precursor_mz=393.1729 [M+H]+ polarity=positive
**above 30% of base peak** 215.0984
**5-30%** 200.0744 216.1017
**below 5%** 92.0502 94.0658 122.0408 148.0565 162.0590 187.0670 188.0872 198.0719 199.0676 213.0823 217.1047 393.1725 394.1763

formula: C22H21FN4O2
fragments: 215.0984 C13H12FN2+; 200.0744 C12H9FN2+
smiles: CC(=O)Nc1cccc(C(=O)NC2CCCc3c2cnn3-c2ccccc2F)c1
instrument: Bruker timsTOF Pro 2
collision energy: stepped 20/40/60 eV
ccs: 199.8
